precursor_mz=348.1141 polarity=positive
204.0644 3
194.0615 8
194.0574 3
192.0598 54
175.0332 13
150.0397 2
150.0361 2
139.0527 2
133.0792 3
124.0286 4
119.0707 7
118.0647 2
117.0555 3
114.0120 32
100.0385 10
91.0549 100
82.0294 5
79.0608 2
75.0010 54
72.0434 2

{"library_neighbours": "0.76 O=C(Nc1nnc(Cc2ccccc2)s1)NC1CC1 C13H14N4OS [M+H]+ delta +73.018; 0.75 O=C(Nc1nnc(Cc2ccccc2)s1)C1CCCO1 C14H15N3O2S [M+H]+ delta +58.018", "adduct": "[M+H]+", "neutral_mass": "347.1052", "formula": "C15H17N5O3S", "groups": "amide; benzene ring", "name": "N-{[(5-benzyl-1,3,4-thiadiazol-2-yl)carbamoyl]methyl}-2-acetamidoacetamide", "smiles": "CC(=O)NCC(=O)NCC(=O)Nc1nnc(Cc2ccccc2)s1", "instrument": "Bruker timsTOF Pro 2", "collision_energy": "60 eV", "ccs": "180.5"}
